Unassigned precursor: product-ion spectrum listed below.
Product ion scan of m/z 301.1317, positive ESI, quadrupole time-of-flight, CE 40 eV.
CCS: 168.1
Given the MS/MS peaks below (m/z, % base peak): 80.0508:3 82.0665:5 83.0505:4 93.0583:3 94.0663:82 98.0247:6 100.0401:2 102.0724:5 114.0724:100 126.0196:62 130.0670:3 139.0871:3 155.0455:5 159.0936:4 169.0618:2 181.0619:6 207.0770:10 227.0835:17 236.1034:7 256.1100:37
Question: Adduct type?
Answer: [M+H]+
Question: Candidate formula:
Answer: C12H17FN4O4
Question: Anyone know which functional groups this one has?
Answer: amide; methoxy; tertiary amine; pyrrolidine
Question: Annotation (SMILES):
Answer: c1(OC)cc(C(=O)NCC2CC(F)CN2CC(N)=O)on1
